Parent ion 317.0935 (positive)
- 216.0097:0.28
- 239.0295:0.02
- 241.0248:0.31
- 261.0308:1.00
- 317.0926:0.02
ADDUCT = [M+H]+
CANDIDATE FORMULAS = C16H13FN2O4 (+0.9 ppm), C14H15F3N2OS (+1.6 ppm), C9H16N8OS2 (-8.3 ppm); 69 CHNOPSFCl formulas within 10 ppm
FORMULA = C14H15F3N2OS
PRECURSOR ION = C14H16F3N2OS+
FRAGMENTS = 261.0308 C10H8F3N2OS+; 241.0248 C10H7F2N2OS+; 216.0097 C9H5F3NS+
NEUTRAL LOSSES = C4H8 (butene) to 261.0308
GROUPS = amide; nitrile; thioether; benzene ring; trifluoromethyl
SMILES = CC(C)(C)NC(=O)CSc1ccc(C#N)c(C(F)(F)F)c1
INSTRUMENT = Bruker timsTOF Pro 2
COLLISION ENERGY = 20 eV
CCS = 170.2
